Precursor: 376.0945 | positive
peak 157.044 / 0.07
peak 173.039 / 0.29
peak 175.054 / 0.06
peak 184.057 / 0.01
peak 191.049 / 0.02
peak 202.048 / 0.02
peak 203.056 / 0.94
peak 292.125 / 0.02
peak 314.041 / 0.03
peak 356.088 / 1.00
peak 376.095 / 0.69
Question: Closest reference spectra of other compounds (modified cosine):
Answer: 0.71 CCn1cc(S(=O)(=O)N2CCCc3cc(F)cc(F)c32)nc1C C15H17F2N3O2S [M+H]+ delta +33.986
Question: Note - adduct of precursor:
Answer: [M+H]+
Question: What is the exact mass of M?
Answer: 375.0864
Question: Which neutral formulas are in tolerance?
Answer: C10H14FN9O4S (-0.3 ppm), C14H19Cl2N5O3 (+1.9 ppm), C15H16F3N3O3S (+2.1 ppm), C14H18ClF4NO4 (+3.1 ppm), C15H14ClN7O3 (+6.8 ppm); 138 CHNOPSFCl formulas within 10 ppm
Question: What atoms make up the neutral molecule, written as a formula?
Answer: C15H16F3N3O3S
Question: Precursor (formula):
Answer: C15H17F3N3O3S+
Question: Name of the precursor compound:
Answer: 4-{[1-(propan-2-yl)-1H-imidazol-4-yl]sulfonyl}-6-(trifluoromethyl)-3,4-dihydro-2H-1,4-benzoxazine
Question: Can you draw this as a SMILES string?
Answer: CC(C)n1cnc(S(=O)(=O)N2CCOc3ccc(C(F)(F)F)cc32)c1
Question: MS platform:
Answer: Bruker timsTOF Pro 2
Question: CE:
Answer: 20 eV
Question: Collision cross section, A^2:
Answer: 177.5
